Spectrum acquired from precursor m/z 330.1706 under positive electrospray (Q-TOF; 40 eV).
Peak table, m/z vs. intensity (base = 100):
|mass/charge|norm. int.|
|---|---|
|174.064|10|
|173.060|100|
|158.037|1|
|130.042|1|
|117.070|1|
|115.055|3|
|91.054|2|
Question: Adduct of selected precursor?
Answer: [M+H]+
Question: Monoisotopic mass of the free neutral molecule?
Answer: 329.1627
Question: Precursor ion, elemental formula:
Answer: C19H24NO4+
Question: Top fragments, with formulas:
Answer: 173.060 C11H9O2+
Question: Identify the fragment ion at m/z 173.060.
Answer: C11H9O2+
Question: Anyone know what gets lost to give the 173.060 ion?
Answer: C8H15NO2
Question: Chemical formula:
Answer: C19H23NO4
Question: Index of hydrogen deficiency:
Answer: 9
Question: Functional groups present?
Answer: amide; alcohol; benzene ring; furan
Question: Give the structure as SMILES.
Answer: CCc1ccc2occ(C(=O)NC3CC(O)C34CCOCC4)c2c1
